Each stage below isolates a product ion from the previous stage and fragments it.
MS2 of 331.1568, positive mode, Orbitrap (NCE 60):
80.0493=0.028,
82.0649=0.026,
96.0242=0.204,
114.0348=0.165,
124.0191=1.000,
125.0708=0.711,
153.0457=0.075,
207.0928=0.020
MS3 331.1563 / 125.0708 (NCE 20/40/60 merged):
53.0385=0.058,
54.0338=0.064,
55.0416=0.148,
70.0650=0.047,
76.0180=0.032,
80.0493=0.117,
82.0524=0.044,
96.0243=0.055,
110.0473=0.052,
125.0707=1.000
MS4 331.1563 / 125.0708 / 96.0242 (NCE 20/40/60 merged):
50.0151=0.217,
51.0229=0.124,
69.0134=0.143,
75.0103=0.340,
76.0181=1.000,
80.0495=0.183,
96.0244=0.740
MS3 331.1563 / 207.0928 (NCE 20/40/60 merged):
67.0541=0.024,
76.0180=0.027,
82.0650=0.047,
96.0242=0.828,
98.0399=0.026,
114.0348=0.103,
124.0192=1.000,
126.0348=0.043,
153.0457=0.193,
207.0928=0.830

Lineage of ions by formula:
C17H20FN4O2+, minus C11H11FN2O gives C6H9N2O+
C17H20FN4O2+, minus C6H8N2O gives C11H12FN2O+
Which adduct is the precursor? [M+H]+
Molecular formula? C17H19FN4O2
SMILES: CCc1cnc(OC2CCN(C(=O)c3cncc(F)c3)CC2)nc1
